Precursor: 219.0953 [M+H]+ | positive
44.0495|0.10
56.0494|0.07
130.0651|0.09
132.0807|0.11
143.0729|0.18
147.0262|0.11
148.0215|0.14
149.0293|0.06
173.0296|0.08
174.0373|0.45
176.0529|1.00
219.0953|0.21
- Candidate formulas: C12H14N2S (+1.2 ppm), C11H16ClFO (+3.0 ppm), C10H16FO2P (+3.8 ppm); 5 CHNOPSFCl formulas within 5 ppm
- What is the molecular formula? C12H14N2S
- SMILES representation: C1CN(c2cccc3sccc23)CCN1
- MS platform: Orbitrap ID-X
- Which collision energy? NCE 45%
